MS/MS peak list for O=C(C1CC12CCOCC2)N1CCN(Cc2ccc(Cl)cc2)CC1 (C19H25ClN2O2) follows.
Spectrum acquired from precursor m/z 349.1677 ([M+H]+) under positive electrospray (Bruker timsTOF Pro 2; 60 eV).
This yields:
high, above 30% of base peak:
77.039 [C6H5+]; 91.054 [C7H7+]; 125.016 [C7H6Cl+]
mid, 5-30%:
89.039 [C7H5+]; 93.070 [C7H9+]
low, below 5%:
79.055 [C6H7+]; 99.000
